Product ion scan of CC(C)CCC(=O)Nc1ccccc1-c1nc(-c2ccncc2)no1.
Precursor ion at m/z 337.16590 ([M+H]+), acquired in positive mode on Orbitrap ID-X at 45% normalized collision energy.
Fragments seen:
mass: 81.06935, 83.08503, 91.05370, 94.06454, 105.04415, 112.11149, 120.04381, 121.03905, 137.07028, 138.05435, 174.12730, 239.09239, 337.16574
Int.: 66, 25, 120, 34, 27, 74, 40, 999, 27, 31, 74, 49, 314
